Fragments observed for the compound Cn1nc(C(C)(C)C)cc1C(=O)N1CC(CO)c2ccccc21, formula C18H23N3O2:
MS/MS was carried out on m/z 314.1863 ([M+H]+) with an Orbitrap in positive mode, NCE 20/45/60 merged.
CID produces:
57.0696;15 C4H9+,
109.0393;37 C5H5N2O+,
118.0647;4 C8H8N+,
130.0648;6 C9H8N+,
132.0440;5 C8H6NO+,
132.0804;8 C9H10N+,
146.0596;5 C9H8NO+,
148.0753;5 C9H10NO+,
155.0811;8,
165.1020;15 C9H13N2O+,
258.1236;10 C14H16N3O2+,
314.1865;100 C18H24N3O2+
